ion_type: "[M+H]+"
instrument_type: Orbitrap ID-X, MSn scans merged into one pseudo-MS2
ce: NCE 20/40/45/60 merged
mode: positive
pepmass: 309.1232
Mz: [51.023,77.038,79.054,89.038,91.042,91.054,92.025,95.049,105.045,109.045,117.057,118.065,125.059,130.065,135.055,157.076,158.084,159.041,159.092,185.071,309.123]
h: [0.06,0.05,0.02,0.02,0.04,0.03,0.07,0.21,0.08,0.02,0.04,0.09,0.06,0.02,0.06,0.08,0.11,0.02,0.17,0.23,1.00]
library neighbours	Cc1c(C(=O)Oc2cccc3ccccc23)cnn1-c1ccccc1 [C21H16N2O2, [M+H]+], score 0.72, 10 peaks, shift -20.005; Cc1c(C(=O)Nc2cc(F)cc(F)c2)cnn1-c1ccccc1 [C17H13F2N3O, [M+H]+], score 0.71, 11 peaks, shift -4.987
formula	C18H16N2O3
precursor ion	C18H17N2O3+
groups	ester; methoxy; benzene ring; pyrazole
smiles	O(C)c1ccc(OC(=O)c2cnn(-c3ccccc3)c2C)cc1
